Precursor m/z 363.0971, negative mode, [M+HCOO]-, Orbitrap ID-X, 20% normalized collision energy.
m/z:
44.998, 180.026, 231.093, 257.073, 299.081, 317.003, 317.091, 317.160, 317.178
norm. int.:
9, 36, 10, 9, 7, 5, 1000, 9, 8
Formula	C14H14F4N2O2
Smiles	C1CCC(C(=O)NCc2ccc(F)cc2C(F)(F)F)NC1=O
